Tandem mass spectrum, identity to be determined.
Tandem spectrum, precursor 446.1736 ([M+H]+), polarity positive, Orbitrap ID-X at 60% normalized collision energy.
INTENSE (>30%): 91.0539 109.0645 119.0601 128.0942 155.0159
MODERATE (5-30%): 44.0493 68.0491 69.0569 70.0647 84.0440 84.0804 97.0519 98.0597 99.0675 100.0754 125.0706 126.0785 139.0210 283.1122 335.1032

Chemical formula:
C22H27N3O5S
Structure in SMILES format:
CCOc1ccccc1NC(=O)N1CC2CN(S(=O)(=O)c3ccc(C)cc3)CC(C1)O2
